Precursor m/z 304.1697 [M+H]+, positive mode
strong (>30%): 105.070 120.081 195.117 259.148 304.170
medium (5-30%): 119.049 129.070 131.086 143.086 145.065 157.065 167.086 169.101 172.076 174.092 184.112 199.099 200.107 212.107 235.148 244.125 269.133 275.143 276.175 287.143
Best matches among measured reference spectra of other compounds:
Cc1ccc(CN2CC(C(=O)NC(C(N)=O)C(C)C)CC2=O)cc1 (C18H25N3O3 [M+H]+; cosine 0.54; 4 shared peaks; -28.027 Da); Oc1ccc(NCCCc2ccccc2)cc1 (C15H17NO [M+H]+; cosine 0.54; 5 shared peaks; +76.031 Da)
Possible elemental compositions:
C21H21NO (+0.4 ppm), C13H23ClFN5 (-0.6 ppm), C11H19F2N7O (+1.7 ppm), C18H22FNO2 (-3.4 ppm); 10 CHNOPSFCl formulas within 5 ppm
Molecular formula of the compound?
C21H21NO
Parent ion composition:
C21H22NO+
State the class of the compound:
Piperidines / Piperidinones
Structure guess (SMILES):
Cc1ccc(C=C2CNCC(=Cc3ccc(C)cc3)C2=O)cc1
Name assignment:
Ubiquitin Isopeptidase Inhibitor II, F6
Instrument:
Orbitrap ID-X
CE:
NCE 20%
